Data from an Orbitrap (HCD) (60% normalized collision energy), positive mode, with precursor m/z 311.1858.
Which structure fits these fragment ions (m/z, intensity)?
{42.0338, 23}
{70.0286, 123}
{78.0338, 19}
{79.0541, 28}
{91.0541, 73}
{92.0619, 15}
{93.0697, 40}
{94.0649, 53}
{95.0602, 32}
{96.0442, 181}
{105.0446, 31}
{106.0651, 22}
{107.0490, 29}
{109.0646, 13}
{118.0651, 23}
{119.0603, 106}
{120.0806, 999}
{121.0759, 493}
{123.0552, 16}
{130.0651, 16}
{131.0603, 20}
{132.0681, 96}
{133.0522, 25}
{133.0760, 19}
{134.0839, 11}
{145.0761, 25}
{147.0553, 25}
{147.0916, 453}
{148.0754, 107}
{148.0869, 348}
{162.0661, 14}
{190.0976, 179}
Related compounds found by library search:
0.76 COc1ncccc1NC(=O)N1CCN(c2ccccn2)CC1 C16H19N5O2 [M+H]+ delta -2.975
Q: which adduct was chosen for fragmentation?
[M+H]+
Exact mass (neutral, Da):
310.1794
State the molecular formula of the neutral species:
C18H22N4O
What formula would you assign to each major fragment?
148.0869 C8H10N3+, 147.0916 C9H11N2+, 121.0759 C7H9N2+, 120.0806 C8H10N+, 96.0442 C5H6NO+
Rings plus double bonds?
10
Groups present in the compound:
urea, benzene ring, pyridine, piperazine
Identity:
N-methyl-N-(4-methylphenyl)-4-(pyridin-2-yl)piperazine-1-carboxamide
Elucidated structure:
Cc1ccc(N(C)C(=O)N2CCN(c3ccccn3)CC2)cc1
